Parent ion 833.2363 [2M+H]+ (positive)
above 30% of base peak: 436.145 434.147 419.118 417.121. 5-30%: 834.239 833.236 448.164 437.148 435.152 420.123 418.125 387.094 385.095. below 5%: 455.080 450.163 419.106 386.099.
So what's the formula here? C21H21ClN2O5
Fragment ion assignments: 417.121 C21H22ClN2O5+; 385.095 C20H18ClN2O4+
Annotated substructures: ester, amide, lactam, methoxy, benzene ring, aryl chloride
Annotated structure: COC(=O)c1cc(CNC(=O)c2ccc(Cl)c(N3CCCC3=O)c2)ccc1OC
Instrument: Bruker timsTOF Pro 2
Collision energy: 20 eV
Collision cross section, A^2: 265.7
